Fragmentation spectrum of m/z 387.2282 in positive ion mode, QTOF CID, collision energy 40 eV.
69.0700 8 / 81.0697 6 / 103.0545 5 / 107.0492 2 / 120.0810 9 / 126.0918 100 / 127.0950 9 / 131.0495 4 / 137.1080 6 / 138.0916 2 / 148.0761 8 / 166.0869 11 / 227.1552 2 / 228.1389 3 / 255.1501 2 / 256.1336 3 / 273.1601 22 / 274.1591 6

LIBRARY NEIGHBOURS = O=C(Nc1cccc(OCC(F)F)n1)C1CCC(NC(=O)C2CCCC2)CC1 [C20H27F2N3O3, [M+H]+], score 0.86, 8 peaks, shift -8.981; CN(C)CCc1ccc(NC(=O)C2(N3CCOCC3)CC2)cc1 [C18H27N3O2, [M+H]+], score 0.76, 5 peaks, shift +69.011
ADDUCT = [M+H]+
CANDIDATE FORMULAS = C22H30N2O4 (+0.9 ppm), C23H26N6 (-2.5 ppm), C12H29ClF2N10 (-6.2 ppm), C15H30ClF3N6 (+9.5 ppm); 58 CHNOPSFCl formulas within 10 ppm
FORMULA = C22H30N2O4
FRAGMENTS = 273.1601 C16H21N2O2+, 166.0869 C9H12NO2+, 126.0918 C7H12NO+, 120.0810 C8H10N+, 69.0700 C5H9+
SMILES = O=C(NCC(C(=O)O)c1ccccc1)C1CCC(NC(=O)C2CCCC2)CC1
NAME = 3-[(4-cyclopentaneamidocyclohexyl)formamido]-2-phenylpropanoic acid
